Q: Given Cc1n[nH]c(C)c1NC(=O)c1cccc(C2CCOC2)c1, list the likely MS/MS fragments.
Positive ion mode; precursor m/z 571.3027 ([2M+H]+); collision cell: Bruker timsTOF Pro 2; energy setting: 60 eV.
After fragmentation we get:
masses = [95.061,119.049,131.088,175.077,192.100,256.147,268.145,286.155];
heights = [11,5,8,28,10,19,13,100];
CCS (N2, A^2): 256.6
